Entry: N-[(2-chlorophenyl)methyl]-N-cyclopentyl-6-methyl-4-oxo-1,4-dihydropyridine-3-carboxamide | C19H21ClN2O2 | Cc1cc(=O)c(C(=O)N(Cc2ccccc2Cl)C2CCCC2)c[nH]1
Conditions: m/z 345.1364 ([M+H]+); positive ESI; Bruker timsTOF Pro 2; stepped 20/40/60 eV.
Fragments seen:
moz = np.array([89.039,92.050,125.016,135.056,136.040,210.105,234.069,259.064,277.074,345.137])
h = np.array([5.5,3.7,100.0,9.7,28.7,9.0,8.2,4.2,44.0,11.7])
ion = ["C7H5+","C6H6N+","C7H6Cl+","C7H7N2O+","C7H6NO2+","C12H17ClN+","C13H13ClNO+","C14H12ClN2O+","C14H14ClN2O2+","C19H22ClN2O2+"]
